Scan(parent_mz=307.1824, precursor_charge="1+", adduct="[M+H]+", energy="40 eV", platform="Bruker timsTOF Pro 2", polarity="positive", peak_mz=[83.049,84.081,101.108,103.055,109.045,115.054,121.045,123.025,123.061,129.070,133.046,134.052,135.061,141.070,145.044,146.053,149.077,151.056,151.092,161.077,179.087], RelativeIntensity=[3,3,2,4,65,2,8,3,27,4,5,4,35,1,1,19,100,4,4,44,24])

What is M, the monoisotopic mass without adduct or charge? 306.1744. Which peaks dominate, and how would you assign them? 161.077 C11H10F+; 149.077 C10H10F+; 109.045 C7H6F+. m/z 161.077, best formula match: C11H10F+. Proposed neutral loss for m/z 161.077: C6H14N2O2. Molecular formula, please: C17H23FN2O2. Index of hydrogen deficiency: 7. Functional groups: amide, primary amine, benzene ring, pyrrolidine, aryl fluoride. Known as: 1-{1-[4-(3-fluorophenyl)oxane-4-carbonyl]pyrrolidin-3-yl}methanamine. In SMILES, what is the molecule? NCC1CCN(C(=O)C2(c3cccc(F)c3)CCOCC2)C1.
